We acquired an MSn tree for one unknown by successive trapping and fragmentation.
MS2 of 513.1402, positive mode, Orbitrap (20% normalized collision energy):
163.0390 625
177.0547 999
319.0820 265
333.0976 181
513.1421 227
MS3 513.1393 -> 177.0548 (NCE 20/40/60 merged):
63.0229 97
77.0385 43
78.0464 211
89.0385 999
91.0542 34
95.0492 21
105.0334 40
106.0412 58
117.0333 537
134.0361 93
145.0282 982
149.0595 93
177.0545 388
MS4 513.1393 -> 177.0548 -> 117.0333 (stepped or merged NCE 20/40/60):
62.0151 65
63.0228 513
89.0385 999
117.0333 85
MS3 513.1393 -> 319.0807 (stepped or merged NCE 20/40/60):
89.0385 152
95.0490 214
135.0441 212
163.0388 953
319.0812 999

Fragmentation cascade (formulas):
C26H25O11+ -(C16H16O8)-> C10H9O3+ -(C2H4O2)-> C8H5O+
C26H25O11+ -(C10H10O4)-> C16H15O7+
adduct: [M+H-H2O]+
formula: C26H26O12
class: Organooxygen compounds
smiles: COc1cc(C=CC(=O)OC2CC(O)(C(=O)O)CC(O)C2OC(=O)C=Cc2ccc(O)c(O)c2)ccc1O
name: 4-Caffeoyl-5-feruloylquinic acid
